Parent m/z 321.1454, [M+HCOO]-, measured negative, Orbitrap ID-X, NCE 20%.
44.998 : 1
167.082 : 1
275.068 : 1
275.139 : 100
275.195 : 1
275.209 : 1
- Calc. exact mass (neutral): 276.1474
- Predicted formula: C15H20N2O3
- Top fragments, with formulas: 275.139 C15H19N2O3-
- Inferred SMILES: CNC(=O)C1CCCCN1C(=O)c1ccc(C)c(O)c1
